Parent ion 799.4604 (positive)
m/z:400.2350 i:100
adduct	[2M+H]+
formula	C21H29N5O3
instrument	Bruker timsTOF Pro 2
collision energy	40 eV
ccs	278.2
